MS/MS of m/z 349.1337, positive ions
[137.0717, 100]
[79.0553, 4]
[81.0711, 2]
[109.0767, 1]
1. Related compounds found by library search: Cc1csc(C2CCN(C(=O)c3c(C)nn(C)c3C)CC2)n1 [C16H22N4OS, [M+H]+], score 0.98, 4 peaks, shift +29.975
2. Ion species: [M+H]+
3. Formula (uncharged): C16H20N4O3S
4. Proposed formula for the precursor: C16H21N4O3S+
5. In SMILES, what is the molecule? Cc1nn(C)c(C)c1C(=O)N1CCC(c2ncc(C(=O)O)s2)CC1
6. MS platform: Bruker timsTOF Pro 2
7. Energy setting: 60 eV
8. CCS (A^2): 185.7
